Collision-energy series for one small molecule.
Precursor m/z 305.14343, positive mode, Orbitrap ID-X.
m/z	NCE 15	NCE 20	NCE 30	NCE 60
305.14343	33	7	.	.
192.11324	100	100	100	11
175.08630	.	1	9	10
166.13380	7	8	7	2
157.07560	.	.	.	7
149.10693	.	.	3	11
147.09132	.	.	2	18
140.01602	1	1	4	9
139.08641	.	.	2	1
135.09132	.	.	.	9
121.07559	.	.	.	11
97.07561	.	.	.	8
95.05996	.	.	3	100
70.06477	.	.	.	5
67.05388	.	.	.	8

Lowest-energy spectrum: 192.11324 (C10H14N3O+) on top. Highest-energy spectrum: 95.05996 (C5H7N2+) on top.
Question: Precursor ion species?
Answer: [M+H]+
Question: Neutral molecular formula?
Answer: C15H20N4OS
Question: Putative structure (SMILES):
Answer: Cc1cscc1NC(=O)N1CCCC(c2ccn(C)n2)C1
